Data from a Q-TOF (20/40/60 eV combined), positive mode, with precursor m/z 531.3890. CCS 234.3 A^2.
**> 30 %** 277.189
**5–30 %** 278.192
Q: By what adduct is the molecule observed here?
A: [2M+Na]+
Q: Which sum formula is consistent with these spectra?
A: C14H26N2O2
Q: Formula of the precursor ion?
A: C28H52N4NaO4+
